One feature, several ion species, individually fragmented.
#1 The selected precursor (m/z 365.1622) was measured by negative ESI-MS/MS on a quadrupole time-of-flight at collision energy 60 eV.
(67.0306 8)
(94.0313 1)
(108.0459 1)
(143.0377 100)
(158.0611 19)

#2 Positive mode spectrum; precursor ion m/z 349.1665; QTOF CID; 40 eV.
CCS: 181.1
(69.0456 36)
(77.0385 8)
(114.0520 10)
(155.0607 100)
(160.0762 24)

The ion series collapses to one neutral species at 366.1695 from 365.1622 as [M-H]-; 366.1698 from 349.1665 as [M+H-H2O]+.
Formula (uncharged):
C20H22N4O3
Annotate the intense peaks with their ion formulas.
from the [M-H]- precursor, 158.0611 C10H8NO-; 67.0306 C3H3N2-
Can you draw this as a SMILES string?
COc1cc(C(=O)NC2CC(Cn3cccn3)CC2O)c2ccccc2n1
